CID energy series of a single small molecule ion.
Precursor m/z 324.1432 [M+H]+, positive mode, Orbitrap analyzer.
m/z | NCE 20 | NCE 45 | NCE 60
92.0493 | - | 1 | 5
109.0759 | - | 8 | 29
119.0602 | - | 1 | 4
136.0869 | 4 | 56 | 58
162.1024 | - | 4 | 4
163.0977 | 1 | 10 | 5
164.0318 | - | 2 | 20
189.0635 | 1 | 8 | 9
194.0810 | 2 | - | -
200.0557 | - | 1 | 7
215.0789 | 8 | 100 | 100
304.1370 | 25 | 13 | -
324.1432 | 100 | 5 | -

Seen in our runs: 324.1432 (C15H17F3N5+) tops the low-energy scan, 215.0789 (C10H10F3N2+) tops the high-energy scan.
Fragments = 304.1370 C15H16F2N5+, 215.0789 C10H10F3N2+, 136.0869 C7H10N3+
Formula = C15H16F3N5
Smiles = n1cc(C(F)(F)F)ccc1N1CCN(c2ncncc2C)CC1
